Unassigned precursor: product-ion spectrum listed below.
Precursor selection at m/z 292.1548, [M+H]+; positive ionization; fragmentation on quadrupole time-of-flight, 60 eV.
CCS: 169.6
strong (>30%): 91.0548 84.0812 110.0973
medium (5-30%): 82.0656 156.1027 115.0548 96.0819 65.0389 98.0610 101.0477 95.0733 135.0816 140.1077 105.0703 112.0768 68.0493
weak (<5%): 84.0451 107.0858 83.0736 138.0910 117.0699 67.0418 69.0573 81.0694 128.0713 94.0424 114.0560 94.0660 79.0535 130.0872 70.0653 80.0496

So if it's [M+H]+, the molecule itself is 292.1548 - 1.0073 = 291.1475 Da.
Candidate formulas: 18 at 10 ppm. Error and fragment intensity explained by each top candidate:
C9H21N7O2S -0.8 ppm, 96%
C16H21NO4 +1.6 ppm, 100%
C10H22N5O3P +5.1 ppm, 96%
C14H18FN5O -6.9 ppm, 97%
m/z 114.0560 fits C5H8NO2+ from C16H21NO4 but has no sub-formula in C14H18FN5O.
Since C16H21NO4 explains more fragment intensity than any rival, it was chosen (+1.6 ppm, RDBE 7).
Explaining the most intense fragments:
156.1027 C8H14NO2+, loss of C8H8O2
115.0548 C9H7+, loss of C7H15NO4
110.0973 C7H12N+, loss of C9H10O4
98.0610 C5H8NO+, loss of C11H14O3
96.0819 C6H10N+, loss of C10H12O4
91.0548 C7H7+, loss of C9H15NO4
84.0812 C5H10N+, loss of C11H12O4
82.0656 C5H8N+, loss of C11H14O4
65.0389 C5H5+, loss of C11H17NO4
Conclusion: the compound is Cc1cccc(OC(C)C(=O)N2CCC(C)(C(=O)O)C2)c1, formula C16H21NO4.
